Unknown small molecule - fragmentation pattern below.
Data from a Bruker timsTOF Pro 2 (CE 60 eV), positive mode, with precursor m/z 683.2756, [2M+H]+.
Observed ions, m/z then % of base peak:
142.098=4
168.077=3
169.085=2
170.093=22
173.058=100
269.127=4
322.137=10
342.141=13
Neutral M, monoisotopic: 341.1351. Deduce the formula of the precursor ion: C32H37F6N6O4+. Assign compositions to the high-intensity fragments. 170.093 C7H12N3O2+, 168.077 C7H10N3O2+, 142.098 C6H12N3O+. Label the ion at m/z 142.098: C6H12N3O+. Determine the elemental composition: C16H18F3N3O2. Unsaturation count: 8. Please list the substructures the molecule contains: lactam, tertiary amine, benzene ring, piperazine, trifluoromethyl. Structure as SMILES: Cc1cc(C(F)(F)F)ccc1CN1CCN2C(=O)C(=O)NCC2C1.
